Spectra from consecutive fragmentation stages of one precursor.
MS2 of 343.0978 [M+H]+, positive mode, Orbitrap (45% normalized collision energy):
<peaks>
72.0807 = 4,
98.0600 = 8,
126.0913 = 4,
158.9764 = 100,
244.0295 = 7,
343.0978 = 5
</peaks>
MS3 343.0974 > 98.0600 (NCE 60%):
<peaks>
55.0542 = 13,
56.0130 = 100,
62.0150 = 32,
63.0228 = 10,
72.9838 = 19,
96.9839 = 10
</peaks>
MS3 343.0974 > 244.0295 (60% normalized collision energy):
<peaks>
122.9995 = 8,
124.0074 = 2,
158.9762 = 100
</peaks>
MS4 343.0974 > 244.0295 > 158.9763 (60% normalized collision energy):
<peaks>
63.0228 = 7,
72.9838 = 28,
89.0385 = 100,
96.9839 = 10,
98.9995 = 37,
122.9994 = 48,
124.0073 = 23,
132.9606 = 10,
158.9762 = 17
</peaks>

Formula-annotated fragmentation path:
C16H21Cl2N2O2+ -(C11H13Cl2NO)-> C5H8NO+
C16H21Cl2N2O2+ -(C5H9NO)-> C11H12Cl2NO+ -(C4H7NO)-> C7H5Cl2+
FORMULA: C16H20Cl2N2O2
SMILES: O=C(C1CN(Cc2ccc(Cl)cc2Cl)CCO1)N1CCCC1
